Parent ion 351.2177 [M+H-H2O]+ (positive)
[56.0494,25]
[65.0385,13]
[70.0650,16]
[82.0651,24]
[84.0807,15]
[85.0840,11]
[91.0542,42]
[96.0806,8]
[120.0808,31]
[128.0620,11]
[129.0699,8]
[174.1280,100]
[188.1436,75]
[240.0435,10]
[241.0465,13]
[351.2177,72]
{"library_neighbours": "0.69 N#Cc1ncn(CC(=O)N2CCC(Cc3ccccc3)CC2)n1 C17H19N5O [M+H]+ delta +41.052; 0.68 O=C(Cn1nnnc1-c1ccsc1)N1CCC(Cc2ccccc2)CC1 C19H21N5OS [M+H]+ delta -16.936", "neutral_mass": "368.2212", "formula": "C21H28N4O2", "fragments": "188.1436 C13H18N+; 174.1280 C12H16N+; 120.0808 C8H10N+; 91.0542 C7H7+; 84.0807 C5H10N+; 82.0651 C5H8N+; 70.0650 C4H8N+; 56.0494 C3H6N+", "diagnostic_ions": "91.0542 = benzyl/tropylium, 84.0807 = tetrahydropyridinium (piperidine type)", "groups": "amide, alcohol, benzene ring, piperidine", "smiles": "O=C(Cn1cc(CC2(O)CCC2)nn1)N1CCC(Cc2ccccc2)CC1", "instrument": "Orbitrap ID-X, MSn scans merged into one pseudo-MS2", "collision_energy": "merged NCE 20/40/45/60"}
